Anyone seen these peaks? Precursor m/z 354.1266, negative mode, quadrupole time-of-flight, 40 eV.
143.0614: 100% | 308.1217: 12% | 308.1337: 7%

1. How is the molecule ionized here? [M+HCOO]-
2. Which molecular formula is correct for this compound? C18H16FN3O
3. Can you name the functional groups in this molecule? amide; benzene ring; imidazole; aryl fluoride
4. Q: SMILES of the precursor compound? Cc1cc(CNC(=O)c2ccc(-n3ccnc3)cc2)ccc1F
